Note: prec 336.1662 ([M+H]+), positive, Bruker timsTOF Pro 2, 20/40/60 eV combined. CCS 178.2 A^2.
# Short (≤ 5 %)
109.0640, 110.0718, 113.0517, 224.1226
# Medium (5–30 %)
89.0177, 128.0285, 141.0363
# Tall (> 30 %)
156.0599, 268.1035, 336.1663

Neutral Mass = 335.1580
Precursor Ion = C16H23FN5S+
Fragments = 268.1035 C11H15FN5S+, 156.0599 C6H10N3S+, 141.0363 C5H7N3S+, 128.0285 C4H6N3S+, 113.0517 C5H6FN2+
Formula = C16H22FN5S
Groups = aniline nitrogen, thioether, pyridine, aryl fluoride
Smiles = CSc1nnc(CCCNc2ncccc2F)n1C1CCCC1
